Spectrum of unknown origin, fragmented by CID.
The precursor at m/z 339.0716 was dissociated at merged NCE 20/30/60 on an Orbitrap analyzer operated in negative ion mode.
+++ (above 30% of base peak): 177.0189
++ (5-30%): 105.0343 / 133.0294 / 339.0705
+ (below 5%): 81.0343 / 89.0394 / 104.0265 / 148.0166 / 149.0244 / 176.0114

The [M-H]- assignment implies a neutral mass of 339.0716 + 1.0073 = 340.0789 Da.
5 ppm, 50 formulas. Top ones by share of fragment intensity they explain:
C15H16O9 -1.6 ppm, 100%
C11H12F4N4O4 -1.7 ppm, 100%
C16H17FO5S +2.4 ppm, 100%
Parsimony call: C15H16O9 (-1.6 ppm, RDBE 8) beats C11H12F4N4O4, which covers the fragments equally but needs more heteroatom kinds.
Formulas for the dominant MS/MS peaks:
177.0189 C9H5O4-, loss of an anhydrohexose (C6H10O5)
133.0294 C8H5O2-, loss of C7H10O7
The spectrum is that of Esculin, C15H16O9, SMILES o1c(=O)ccc2cc(OC3OC(CO)C(O)C(O)C3O)c(O)cc12.
